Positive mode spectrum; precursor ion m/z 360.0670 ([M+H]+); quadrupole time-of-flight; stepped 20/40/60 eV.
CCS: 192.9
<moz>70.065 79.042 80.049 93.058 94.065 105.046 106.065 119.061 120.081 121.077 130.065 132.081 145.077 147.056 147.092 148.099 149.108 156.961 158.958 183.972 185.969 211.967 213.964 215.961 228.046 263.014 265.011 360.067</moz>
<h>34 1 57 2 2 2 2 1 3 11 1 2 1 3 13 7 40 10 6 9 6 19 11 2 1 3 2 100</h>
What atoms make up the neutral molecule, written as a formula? C18H15Cl2N3O. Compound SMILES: O=C(c1cc2c(Cl)c(Cl)ccc2[nH]1)N1CCCC1c1ccncc1.
